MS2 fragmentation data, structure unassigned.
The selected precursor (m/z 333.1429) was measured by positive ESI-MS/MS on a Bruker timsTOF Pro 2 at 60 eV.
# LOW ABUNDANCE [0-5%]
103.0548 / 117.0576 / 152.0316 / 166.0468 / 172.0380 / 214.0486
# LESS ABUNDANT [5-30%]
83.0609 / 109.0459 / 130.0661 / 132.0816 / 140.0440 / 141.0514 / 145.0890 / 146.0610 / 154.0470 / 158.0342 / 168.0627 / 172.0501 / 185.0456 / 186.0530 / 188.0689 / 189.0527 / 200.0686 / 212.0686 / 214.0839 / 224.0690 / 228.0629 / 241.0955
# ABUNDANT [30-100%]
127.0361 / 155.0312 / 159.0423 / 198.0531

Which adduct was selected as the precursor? [M+H]+. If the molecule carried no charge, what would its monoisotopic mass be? 332.1348. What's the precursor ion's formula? C15H20F3N2O3+. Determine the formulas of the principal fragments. 241.0955 C12H12F3N2+, 200.0686 C10H9F3N+, 198.0531 C10H7F3N+, 186.0530 C9H7F3N+, 159.0423 C8H6F3+. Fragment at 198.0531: C10H7F3N+. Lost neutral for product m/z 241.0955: C3H8O3. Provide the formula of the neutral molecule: C15H19F3N2O3. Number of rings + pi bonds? 6. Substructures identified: amide, methoxy, benzene ring, piperazine, trifluoromethyl. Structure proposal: COC(C(=O)N1CCN(OC)CC1)c1ccccc1C(F)(F)F.
